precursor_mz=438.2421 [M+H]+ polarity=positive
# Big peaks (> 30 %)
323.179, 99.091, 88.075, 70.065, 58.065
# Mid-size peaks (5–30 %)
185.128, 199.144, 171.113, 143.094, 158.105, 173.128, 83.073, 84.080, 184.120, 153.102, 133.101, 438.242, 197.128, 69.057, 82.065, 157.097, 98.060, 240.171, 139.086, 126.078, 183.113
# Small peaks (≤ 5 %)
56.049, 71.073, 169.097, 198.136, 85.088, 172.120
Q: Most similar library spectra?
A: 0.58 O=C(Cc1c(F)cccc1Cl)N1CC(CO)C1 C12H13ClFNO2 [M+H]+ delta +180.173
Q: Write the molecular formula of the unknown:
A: C22H35N3O4S
Q: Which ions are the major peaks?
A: 323.179 C17H27N2O2S+; 99.091 C5H11N2+; 88.075 C4H10NO+; 70.065 C4H8N+; 58.065 C3H8N+
Q: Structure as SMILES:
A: COCCN1CCC(N2CCCN(S(=O)(=O)c3c(C)c(C)cc(C)c3C)CC2)C1=O
Q: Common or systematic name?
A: 1-(2-METHOXYETHYL)-3-[4-(2,3,5,6-TETRAMETHYLBENZENESULFONYL)-1,4-DIAZEPAN-1-YL]PYRROLIDIN-2-ONE
Q: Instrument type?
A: Orbitrap ID-X
Q: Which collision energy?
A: NCE 45
